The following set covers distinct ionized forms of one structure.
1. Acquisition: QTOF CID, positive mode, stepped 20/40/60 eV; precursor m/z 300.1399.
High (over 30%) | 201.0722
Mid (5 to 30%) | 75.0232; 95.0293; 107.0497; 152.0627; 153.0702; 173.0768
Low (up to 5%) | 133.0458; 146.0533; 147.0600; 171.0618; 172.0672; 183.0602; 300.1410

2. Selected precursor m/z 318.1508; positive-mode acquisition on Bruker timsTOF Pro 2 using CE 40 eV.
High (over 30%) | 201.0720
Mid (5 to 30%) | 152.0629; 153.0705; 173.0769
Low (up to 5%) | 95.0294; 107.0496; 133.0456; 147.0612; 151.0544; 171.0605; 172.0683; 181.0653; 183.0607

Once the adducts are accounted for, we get 317.1432 from 300.1399 as [M+H-H2O]+, 317.1435 from 318.1508 as [M+H]+.
- Give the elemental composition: C18H20FNO3
- Which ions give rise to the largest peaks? from the [M+H]+ precursor, 201.0720 C13H10FO+; 173.0769 C12H10F+
- In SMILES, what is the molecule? CC(O)CCC(=O)NCc1ccc(Oc2ccc(F)cc2)cc1
